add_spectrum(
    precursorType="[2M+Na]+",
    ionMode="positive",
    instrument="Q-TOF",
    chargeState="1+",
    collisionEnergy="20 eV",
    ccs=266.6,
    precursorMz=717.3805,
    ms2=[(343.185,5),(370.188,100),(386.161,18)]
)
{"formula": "C17H25N5O3"}
